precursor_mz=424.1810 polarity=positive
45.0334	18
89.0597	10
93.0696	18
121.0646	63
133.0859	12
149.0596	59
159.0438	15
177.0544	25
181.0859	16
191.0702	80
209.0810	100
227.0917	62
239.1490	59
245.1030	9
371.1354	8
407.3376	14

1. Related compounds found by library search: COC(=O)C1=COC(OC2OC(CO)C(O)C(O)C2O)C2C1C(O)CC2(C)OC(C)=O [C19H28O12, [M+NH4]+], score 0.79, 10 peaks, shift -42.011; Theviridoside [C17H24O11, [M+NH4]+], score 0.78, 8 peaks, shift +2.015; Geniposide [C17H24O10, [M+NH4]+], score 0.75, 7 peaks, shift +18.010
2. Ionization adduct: [M+NH4]+
3. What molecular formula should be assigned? C17H26O11
4. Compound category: Terpene glycosides
5. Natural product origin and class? Terpenoids > Monoterpenoids > Iridoids monoterpenoids
6. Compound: Shanzhiside methyl ester
7. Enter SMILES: COC(=O)C1=COC(OC2OC(CO)C(O)C(O)C2O)C2C1C(O)CC2(C)O
8. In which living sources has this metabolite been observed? Barleria lupulina, Lamium amplexicaule, Phlomoides rotata and 35 more
9. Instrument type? Orbitrap ID-X
10. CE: merged NCE 15/20/60
